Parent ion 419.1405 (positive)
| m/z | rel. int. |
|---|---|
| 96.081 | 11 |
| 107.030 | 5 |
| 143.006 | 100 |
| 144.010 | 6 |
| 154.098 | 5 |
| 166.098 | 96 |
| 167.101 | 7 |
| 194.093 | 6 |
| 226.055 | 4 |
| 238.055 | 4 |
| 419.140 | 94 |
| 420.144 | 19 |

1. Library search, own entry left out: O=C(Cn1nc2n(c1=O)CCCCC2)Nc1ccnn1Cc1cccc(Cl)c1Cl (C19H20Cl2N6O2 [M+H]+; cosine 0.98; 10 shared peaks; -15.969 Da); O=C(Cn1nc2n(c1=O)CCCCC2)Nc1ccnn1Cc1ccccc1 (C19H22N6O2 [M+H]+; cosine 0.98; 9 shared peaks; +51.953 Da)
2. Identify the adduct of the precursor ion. [M+H]+
3. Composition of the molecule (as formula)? C19H20ClFN6O2
4. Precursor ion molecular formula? C19H21ClFN6O2+
5. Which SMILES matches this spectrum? O=C(Cn1nc2n(c1=O)CCCCC2)Nc1ccnn1Cc1ccc(Cl)c(F)c1
6. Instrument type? Bruker timsTOF Pro 2
7. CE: 20/40/60 eV combined
8. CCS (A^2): 200.1
